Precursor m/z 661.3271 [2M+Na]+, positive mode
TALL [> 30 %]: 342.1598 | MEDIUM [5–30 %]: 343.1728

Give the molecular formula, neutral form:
C17H22FN3O2
Instrument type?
Bruker timsTOF Pro 2
CE:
40 eV
Collision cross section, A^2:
240.6
